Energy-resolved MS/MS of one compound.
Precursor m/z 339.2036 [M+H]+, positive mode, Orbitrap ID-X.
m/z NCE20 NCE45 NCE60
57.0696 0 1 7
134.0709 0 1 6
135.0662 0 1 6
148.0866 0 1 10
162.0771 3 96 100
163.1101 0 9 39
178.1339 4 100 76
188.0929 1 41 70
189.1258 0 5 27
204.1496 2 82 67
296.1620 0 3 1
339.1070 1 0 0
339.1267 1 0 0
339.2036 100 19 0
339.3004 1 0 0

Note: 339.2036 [C17H23N8+] is the top peak at low CE, replaced by 162.0771 [C7H8N5+] once the energy is high.
What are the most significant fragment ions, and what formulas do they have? 204.1496 C12H18N3+, 189.1258 C11H15N3+, 188.0929 C9H10N5+, 178.1339 C10H16N3+, 163.1101 C9H13N3+, 162.0771 C7H8N5+. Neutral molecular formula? C17H22N8. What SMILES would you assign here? C(C)(C)(C)c1ccc(N2CCN(c3ncnc4[nH]ncc34)CC2)nn1.
